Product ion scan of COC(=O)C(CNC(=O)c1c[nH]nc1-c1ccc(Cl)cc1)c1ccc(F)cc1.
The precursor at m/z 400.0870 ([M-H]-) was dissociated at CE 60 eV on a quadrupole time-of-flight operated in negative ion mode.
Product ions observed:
tall, 30-100%	202.018 [C10H5ClN3-]; 177.022 [C9H6ClN2-]; 135.025 [C8H4FO-]
medium, 5-30%	220.028 [C10H7ClN3O-]; 176.014; 148.008
short, 0-5%	232.029; 166.041 [C10H4N3-]
